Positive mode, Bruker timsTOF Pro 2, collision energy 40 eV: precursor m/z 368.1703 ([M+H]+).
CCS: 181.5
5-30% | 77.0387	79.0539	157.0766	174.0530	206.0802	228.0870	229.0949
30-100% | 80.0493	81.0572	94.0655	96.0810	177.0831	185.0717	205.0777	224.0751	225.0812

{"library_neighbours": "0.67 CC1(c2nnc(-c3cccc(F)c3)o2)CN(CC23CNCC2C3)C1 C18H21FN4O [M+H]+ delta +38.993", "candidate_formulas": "C17H20F3N5O (+2.8 ppm), C13H25F4NO6 (+3.3 ppm), C19H26FNO3S (+3.5 ppm), C10H23FN9O3P (-4.2 ppm), C12H23F2N7O2S (+7.7 ppm); 55 CHNOPSFCl formulas within 10 ppm", "formula": "C17H20F3N5O", "fragments": "229.0949 C11H12F3N2+; 205.0777 C11H10FN2O+; 185.0717 C11H9N2O+; 174.0530 C8H7F3N+; 157.0766 C10H9N2+; 79.0539 C6H7+; 77.0387 C6H5+", "diagnostic_ions": "77.0387 = phenyl", "smiles": "CC(C)n1cc(CN2CCNC(=O)C2c2ccccc2C(F)(F)F)nn1"}
